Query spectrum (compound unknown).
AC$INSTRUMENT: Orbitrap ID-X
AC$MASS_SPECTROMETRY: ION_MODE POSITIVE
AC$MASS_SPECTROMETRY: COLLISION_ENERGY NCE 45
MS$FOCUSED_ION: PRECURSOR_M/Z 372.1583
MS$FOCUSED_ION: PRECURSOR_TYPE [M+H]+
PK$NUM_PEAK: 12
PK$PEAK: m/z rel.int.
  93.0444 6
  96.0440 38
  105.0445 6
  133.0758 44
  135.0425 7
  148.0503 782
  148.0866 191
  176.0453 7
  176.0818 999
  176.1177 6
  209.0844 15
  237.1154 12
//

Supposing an [M+H]+ ion, M works out to 372.1583 - 1.0073 = 371.1510 Da.
Elemental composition C19H22ClN5O (-0.7 ppm, RDBE 11), picked from 38 formulas within 5 ppm.
The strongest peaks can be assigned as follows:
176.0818 C9H10N3O+, loss of C10H13ClN2
148.0866 C8H10N3+, loss of C11H13ClN2O
148.0503 C7H6N3O+, loss of C12H17ClN2
133.0758 C8H9N2+, loss of C11H14ClN3O
Fragment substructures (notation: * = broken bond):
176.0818 *CCCn1nc2ccccn2c1=O
148.0503 *Cn1nc2ccccn2c1=O
Chemical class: Piperazines
Output: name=trazodone; formula=C19H22ClN5O; smiles=O=c1n(CCCN2CCN(c3cccc(Cl)c3)CC2)nc2ccccn12
